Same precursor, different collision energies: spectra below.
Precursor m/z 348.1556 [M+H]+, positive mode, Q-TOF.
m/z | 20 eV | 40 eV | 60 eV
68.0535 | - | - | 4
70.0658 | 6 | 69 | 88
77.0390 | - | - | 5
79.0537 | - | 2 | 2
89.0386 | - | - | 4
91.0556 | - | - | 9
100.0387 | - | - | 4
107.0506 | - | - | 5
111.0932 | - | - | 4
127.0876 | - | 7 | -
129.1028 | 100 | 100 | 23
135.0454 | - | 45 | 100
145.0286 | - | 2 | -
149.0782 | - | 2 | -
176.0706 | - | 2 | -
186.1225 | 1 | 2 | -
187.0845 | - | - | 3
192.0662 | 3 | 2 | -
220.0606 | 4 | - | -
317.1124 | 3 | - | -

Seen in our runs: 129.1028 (C6H13N2O+) tops the low-energy scan, 135.0454 (C8H7O2+) tops the high-energy scan.
Question: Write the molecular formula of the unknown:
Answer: C17H21N3O5
Question: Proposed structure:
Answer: CNC(=O)C1CCCN1C(=O)CNC(=O)Cc1cccc(C(=O)O)c1
